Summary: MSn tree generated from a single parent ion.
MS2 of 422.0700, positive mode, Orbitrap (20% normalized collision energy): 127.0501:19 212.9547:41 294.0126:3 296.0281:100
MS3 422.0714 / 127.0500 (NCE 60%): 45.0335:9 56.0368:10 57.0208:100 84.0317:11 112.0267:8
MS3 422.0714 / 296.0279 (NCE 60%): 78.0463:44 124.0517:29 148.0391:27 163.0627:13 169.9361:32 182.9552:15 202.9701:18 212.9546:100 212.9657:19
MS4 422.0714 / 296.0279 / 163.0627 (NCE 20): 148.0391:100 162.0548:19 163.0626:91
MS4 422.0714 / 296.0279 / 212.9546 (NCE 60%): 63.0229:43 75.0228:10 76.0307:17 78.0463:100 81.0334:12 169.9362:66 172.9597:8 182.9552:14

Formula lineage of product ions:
C18H21BrN3O4+, minus C13H14BrNO2 gives C5H7N2O2+
C18H21BrN3O4+, minus C5H6N2O2 gives C13H15BrNO2+, minus C4H6Br gives C9H9NO2+
C18H21BrN3O4+, minus C5H6N2O2 gives C13H15BrNO2+, minus C5H9N gives C8H6BrO2+
1. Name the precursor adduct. [M+H]+
2. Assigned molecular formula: C18H20BrN3O4
3. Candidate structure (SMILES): COc1cnc(OC2CCN(C(=O)c3cc(OC)ccc3Br)CC2)nc1
